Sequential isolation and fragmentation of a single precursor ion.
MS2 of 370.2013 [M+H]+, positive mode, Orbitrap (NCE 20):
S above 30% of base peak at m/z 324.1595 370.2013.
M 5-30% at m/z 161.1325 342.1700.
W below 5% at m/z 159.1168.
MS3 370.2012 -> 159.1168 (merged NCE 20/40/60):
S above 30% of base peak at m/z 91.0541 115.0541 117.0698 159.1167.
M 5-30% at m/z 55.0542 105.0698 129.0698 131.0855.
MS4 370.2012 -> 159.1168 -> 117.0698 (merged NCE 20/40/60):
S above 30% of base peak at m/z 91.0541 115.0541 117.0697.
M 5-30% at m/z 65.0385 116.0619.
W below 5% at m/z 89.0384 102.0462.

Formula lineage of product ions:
C22H28NO4+ -(C10H13NO4)-> C12H15+ -(C3H6)-> C9H9+
What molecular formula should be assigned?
C22H27NO4
Q: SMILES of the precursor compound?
CCOC(=O)c1cc(NC(=O)C(C)c2ccc(CC(C)C)cc2)ccc1O
